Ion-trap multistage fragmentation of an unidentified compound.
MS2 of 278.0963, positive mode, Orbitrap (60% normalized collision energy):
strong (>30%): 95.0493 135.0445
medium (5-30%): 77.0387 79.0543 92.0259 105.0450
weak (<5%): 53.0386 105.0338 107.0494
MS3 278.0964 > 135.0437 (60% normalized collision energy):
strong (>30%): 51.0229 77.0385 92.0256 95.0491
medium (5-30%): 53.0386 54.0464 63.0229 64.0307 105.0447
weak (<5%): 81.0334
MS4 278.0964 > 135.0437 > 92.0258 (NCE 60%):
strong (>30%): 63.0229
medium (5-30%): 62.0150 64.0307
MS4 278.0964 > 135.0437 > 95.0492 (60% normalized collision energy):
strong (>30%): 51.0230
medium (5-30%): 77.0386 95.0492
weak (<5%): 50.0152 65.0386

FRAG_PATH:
C13H16N3O2S+ -(C5H9N3S)-> C8H7O2+ -(C2H3O)-> C6H4O+
C13H16N3O2S+ -(C5H9N3S)-> C8H7O2+ -(C2O)-> C6H7O+
adduct	[M+H]+
formula	C13H15N3O2S
smiles	CCCc1nnc(NC(=O)c2ccccc2OC)s1
